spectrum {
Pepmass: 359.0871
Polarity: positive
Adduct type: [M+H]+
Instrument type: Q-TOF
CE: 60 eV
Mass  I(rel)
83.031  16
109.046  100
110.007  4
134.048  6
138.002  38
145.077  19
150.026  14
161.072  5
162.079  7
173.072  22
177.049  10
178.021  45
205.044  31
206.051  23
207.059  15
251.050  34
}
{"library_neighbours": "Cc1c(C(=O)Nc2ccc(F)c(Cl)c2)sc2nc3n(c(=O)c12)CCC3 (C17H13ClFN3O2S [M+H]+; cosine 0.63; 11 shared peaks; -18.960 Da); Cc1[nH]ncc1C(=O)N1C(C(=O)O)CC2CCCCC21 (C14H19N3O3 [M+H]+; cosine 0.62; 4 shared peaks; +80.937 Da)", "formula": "C18H15FN2O3S", "fragments": "207.059 C10H11N2OS+, 109.046 C7H6F+", "smiles": "Cc1c(C(=O)OCc2ccccc2F)sc2nc3n(c(=O)c12)CCC3"}
